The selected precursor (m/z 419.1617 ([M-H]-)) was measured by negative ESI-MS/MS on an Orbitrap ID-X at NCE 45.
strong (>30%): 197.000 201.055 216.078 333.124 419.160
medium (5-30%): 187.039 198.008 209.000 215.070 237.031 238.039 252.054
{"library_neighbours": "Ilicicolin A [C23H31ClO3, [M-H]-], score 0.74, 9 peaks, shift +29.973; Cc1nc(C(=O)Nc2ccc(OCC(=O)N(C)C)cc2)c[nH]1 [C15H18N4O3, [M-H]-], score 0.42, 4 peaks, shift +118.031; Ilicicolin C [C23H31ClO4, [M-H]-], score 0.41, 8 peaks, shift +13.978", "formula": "C23H29ClO5", "name": "Ascofuranone", "smiles": "CC(=CCc1c(O)c(Cl)c(C)c(C=O)c1O)CCC=C(C)C1CC(=O)C(C)(C)O1", "reported_from": "Septoria viciae, Ascochyta viciae and 1 more"}
